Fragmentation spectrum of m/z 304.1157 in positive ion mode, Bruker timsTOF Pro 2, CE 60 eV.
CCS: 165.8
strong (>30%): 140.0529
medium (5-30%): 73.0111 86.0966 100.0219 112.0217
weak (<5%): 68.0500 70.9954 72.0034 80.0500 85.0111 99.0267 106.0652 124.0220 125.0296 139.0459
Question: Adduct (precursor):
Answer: [M+H]+
Question: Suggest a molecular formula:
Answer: C12H21N3O2S2
Question: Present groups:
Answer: sulfonamide; pyrrolidine; thiazole
Question: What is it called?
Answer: 2-methyl-N-[2-(4-methyl-1,3-thiazol-2-yl)propan-2-yl]pyrrolidine-1-sulfonamide
Question: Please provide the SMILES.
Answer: Cc1csc(C(C)(C)NS(=O)(=O)N2CCCC2C)n1
